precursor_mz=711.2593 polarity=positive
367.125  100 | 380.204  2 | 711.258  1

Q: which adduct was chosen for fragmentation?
[2M+Na]+
What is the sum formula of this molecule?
C16H19F3N2O3
Assign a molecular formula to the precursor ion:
C32H38F6N4NaO6+
Instrument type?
Bruker timsTOF Pro 2
CE:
20 eV
Collision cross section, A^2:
247.7
